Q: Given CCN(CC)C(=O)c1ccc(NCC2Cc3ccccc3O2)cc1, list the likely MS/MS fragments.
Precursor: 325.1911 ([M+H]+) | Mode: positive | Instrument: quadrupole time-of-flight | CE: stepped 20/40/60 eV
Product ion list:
m, 5-30%: [105.0575 [C7H7N+] 105.0700 [C8H9+] 107.0495 [C7H7O+] 120.0456 [C7H6NO+] 133.0651 [C9H9O+] 146.0607 [C9H8NO+]]
s, >30%: [252.1026 [C16H14NO2+] 325.1915 [C20H25N2O2+]]
CCS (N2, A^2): 184.2
